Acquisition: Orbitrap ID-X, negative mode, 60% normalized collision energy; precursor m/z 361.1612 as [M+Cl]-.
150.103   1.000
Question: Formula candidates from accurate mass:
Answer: C16H24F2N4O (-0.1 ppm), C18H30O3S (+0.7 ppm), C10H26N6O6 (+1.3 ppm), C13H25F3N4O2 (-3.6 ppm), C12H31N4O2PS (+3.9 ppm); 14 CHNOPSFCl formulas within 5 ppm
Question: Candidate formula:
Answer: C16H24F2N4O
Question: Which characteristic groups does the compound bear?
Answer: urea, piperidine, imidazole
Question: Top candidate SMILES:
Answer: O=C(NCC1CCCCC1(F)F)N1CCC(c2cnc[nH]2)CC1
